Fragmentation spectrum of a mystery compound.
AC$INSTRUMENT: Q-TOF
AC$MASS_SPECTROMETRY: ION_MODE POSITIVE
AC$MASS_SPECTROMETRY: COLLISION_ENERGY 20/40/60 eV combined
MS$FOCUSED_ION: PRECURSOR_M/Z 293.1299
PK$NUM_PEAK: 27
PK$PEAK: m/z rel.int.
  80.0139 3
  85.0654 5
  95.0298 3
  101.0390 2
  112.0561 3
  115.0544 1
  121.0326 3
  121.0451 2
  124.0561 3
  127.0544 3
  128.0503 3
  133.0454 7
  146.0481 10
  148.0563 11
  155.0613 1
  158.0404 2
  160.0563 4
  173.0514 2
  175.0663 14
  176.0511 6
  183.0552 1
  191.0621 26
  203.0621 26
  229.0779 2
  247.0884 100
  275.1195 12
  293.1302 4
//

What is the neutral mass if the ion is [M+H]+? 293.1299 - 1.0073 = 292.1226 Da.
30 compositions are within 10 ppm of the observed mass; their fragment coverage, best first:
C15H17FN2O3 +1.0 ppm, 92%
C8H14F2N8O2 +6.3 ppm, 86%
C9H18FN6O2P +4.6 ppm, 85%
C10H20N4O4S +7.2 ppm, 74%
C7H19ClF2N6O2 +0.1 ppm, 68%
Best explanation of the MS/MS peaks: C15H17FN2O3 (+1.0 ppm, RDBE 8).
Working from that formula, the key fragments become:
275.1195 C15H16FN2O2+, loss of water (H2O)
247.0884 C13H12FN2O2+, loss of ethanol (C2H6O)
203.0621 C11H8FN2O+, loss of C4H10O2
191.0621 C10H8FN2O+, loss of C5H10O2
175.0663 C10H8FN2+, loss of C5H10O3
Substructure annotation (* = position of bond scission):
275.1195 *C(COCC)Cn1nc(-c2ccccc2F)ccc1=O
247.0884 *CC(O)Cn1nc(-c2ccccc2F)ccc1=O
203.0621 *Cn1nc(-c2ccccc2F)ccc1=O
191.0621 *n1nc(-c2ccccc2F)ccc1=O
So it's CCOCC(O)Cn1nc(-c2ccccc2F)ccc1=O, which fits C15H17FN2O3.
